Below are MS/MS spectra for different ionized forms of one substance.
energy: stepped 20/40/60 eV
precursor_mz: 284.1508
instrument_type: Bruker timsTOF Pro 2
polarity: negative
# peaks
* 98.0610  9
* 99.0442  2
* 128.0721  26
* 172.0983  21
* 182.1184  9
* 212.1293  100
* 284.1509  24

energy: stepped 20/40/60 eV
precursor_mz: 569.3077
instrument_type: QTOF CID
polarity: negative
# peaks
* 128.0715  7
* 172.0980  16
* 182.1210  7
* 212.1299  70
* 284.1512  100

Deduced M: 285.1581 from 284.1508 as [M-H]-; 285.1575 from 569.3077 as [2M-H]-.
Formula	C14H23NO5
Fragments	from the [M-H]- precursor, 212.1293 C11H18NO3-, 182.1184 C10H16NO2-, 172.0983 C8H14NO3-, 128.0721 C6H10NO2-, 98.0610 C5H8NO-
Smiles	O=C(O)CCN(CC1CCCO1)C(=O)C1CCCOC1
Name	3-[1-(oxan-3-yl)-N-[(oxolan-2-yl)methyl]formamido]propanoic acid
